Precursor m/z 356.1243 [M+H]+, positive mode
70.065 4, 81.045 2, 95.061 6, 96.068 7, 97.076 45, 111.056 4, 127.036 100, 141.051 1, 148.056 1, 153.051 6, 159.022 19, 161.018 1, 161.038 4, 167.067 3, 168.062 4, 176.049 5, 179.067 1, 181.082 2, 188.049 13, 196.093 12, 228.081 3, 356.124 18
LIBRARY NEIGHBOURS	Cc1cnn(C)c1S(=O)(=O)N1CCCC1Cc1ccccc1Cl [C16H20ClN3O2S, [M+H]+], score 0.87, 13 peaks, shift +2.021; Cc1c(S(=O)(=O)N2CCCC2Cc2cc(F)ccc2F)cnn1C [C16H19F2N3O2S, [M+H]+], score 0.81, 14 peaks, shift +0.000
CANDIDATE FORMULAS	C16H19F2N3O2S (+1.2 ppm), C11H22F5N3S2 (-1.4 ppm), C11H23ClN5O4P (-1.7 ppm), C17H20F2NO3P (+6.0 ppm), C10H22ClN7O3S (-6.5 ppm); 87 CHNOPSFCl formulas within 10 ppm
FORMULA	C16H19F2N3O2S
PRECURSOR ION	C16H20F2N3O2S+
RDBE	8
NAME	5-({2-[(2,5-difluorophenyl)methyl]pyrrolidin-1-yl}sulfonyl)-1,4-dimethyl-1H-pyrazole
SMILES	Cc1cnn(C)c1S(=O)(=O)N1CCCC1Cc1cc(F)ccc1F
INSTRUMENT	Bruker timsTOF Pro 2
COLLISION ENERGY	40 eV
CCS	168.0
